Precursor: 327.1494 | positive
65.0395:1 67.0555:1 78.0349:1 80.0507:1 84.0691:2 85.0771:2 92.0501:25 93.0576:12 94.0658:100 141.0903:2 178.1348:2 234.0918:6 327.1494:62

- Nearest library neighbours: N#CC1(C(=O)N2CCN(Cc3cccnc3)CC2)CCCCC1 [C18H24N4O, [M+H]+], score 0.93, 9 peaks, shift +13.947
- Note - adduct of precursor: [M+H]+
- MolecularFormula: C14H22N4O3S
- Ion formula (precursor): C14H23N4O3S+
- SMILES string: CCS(=O)(=O)NCC(=O)N1CCN(Cc2cccnc2)CC1
- Compound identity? N-(2-oxo-2-{4-[(pyridin-3-yl)methyl]piperazin-1-yl}ethyl)ethane-1-sulfonamide
- MS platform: Bruker timsTOF Pro 2
- Which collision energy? 20/40/60 eV combined
- CCS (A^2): 167.9
